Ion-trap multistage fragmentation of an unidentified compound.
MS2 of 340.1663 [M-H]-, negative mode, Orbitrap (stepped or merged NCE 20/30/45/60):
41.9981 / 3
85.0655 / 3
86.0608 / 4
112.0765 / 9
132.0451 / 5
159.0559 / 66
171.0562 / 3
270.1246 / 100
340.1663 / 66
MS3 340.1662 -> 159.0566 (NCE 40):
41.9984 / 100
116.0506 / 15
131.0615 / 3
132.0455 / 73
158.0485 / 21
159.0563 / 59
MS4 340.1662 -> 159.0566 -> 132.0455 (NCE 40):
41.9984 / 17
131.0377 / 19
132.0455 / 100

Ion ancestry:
C19H22N3O3- -(C10H15NO2)-> C9H7N2O- -(CHN)-> C8H6NO-
1. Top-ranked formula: C19H23N3O3
2. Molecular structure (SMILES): CCCC(=O)N1CCCC(C(=O)Nc2cccc3c(=O)[nH]ccc23)C1
